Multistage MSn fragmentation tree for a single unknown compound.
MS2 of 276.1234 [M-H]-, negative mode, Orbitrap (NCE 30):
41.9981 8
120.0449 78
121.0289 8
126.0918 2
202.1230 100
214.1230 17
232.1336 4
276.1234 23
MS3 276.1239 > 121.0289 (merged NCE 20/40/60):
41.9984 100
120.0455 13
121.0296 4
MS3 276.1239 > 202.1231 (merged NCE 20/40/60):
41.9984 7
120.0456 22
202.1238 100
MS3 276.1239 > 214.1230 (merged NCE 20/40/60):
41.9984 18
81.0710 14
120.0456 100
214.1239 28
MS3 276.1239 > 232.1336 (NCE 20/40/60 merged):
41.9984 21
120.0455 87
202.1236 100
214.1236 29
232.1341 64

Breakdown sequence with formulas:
C15H18NO4- -(C8H13NO2)-> C7H5O2-
C15H18NO4- -(C2H2O3)-> C13H16NO-
C15H18NO4- -(CH2O3)-> C14H16NO-
C15H18NO4- -(CO2)-> C14H18NO2-
Q: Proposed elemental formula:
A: C15H19NO4
Q: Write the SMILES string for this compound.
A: O=C(O)c1ccc(C(=O)N2CCCC2CCCO)cc1
